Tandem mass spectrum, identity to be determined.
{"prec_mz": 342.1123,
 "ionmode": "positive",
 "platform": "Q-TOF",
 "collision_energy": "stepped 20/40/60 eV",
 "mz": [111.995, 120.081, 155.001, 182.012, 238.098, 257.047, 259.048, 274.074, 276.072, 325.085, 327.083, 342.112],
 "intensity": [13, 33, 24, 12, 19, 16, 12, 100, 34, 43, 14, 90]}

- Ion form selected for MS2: [M+H]+
- Based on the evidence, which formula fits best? C17H16ClN5O
- SMILES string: c1ccc(Cn2ccnc2)cc1CNc1ncc(C(N)=O)cc1Cl
